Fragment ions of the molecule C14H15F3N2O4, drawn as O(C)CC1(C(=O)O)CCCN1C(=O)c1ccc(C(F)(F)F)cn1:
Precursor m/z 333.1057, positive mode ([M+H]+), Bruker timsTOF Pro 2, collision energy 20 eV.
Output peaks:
Abundant: 287.1015 [C13H14F3N2O2+], 301.0803 [C13H12F3N2O3+]
Less abundant: 333.1072 [C14H16F3N2O4+]
Low abundance: 114.0916 [C6H12NO+], 174.0168 [C7H3F3NO+]
Collision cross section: 166.8
